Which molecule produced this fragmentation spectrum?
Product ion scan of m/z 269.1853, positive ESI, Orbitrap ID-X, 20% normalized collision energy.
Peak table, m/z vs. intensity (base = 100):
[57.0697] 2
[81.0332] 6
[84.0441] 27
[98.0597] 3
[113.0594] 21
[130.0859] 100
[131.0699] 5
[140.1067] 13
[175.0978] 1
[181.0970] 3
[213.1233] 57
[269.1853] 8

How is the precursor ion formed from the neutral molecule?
[M+H]+
Q: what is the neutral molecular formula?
C14H24N2O3
SMILES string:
COCC1(C(=O)NC2CC(=O)N(C(C)(C)C)C2)CC1
